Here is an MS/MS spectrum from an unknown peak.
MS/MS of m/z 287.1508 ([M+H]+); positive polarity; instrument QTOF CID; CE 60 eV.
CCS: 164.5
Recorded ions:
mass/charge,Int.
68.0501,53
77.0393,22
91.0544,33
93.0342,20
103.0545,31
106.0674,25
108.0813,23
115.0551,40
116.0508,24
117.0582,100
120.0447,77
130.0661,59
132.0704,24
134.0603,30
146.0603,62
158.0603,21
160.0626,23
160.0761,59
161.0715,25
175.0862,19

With [M+H]+ as the ion type, we get M = 287.1508 - 1.0073 = 286.1435.
The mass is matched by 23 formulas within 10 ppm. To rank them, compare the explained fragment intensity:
C15H18N4O2 +1.9 ppm, 100%
C8H15FN10O +7.3 ppm, 97%
C8H18N10S -0.5 ppm, 82%
Fragment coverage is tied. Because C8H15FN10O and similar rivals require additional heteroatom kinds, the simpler C15H18N4O2 is chosen (+1.9 ppm; RDBE 9).
Peak-by-peak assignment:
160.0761 C10H10NO+, loss of C5H9N3O
146.0603 C9H8NO+, loss of C6H11N3O
130.0661 C9H8N+, loss of C6H11N3O2
120.0447 C7H6NO+, loss of C8H13N3O
117.0582 C8H7N+, loss of C7H12N3O2
115.0551 C9H7+, loss of C6H12N4O2
68.0501 C4H6N+, loss of C11H13N3O2
Which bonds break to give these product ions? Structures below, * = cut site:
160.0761 *N1CC(C)(C)Oc2ccccc21
The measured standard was 4-(1,5-dimethyl-1H-1,2,3-triazole-4-carbonyl)-2,2-dimethyl-3,4-dihydro-2H-1,4-benzoxazine (C15H18N4O2), SMILES Cc1c(C(=O)N2CC(C)(C)Oc3ccccc32)nnn1C.
